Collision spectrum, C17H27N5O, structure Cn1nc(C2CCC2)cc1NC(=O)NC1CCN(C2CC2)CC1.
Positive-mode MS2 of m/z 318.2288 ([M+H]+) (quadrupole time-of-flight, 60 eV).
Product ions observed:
70.0654	8 "C4H8N+"
80.0495	17 "C5H6N+"
82.0651	17 "C5H8N+"
83.0246	8 "C3H3N2O+"
84.0815	5 "C5H10N+"
95.0611	9 "C5H7N2+"
96.0825	13 "C6H10N+"
98.0718	9 "C4H8N3+"
109.0644	7
122.0973	8 "C8H12N+"
124.0502	9 "C5H6N3O+"
124.0874	95 "C6H10N3+"
124.1125	29 "C8H14N+"
136.0507	5 "C6H6N3O+"
150.0666	100 "C7H8N3O+"
167.1172	11 "C9H15N2O+"
CCS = 185.7
